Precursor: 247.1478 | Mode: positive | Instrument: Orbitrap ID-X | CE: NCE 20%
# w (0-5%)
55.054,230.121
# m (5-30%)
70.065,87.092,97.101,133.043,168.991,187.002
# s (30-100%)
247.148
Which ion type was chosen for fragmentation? [M+H]+. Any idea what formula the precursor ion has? C11H23N2O2S+. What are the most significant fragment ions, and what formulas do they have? 133.043 C4H9N2OS+; 97.101 C7H13+; 87.092 C4H11N2+; 70.065 C4H8N+; 55.054 C4H7+. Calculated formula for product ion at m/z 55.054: C4H7+. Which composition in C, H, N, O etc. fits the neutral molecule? C11H22N2O2S. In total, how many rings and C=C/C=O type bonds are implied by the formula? 2. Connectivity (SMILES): NC1CCN(S(=O)(=O)CC2CCCCC2)C1.
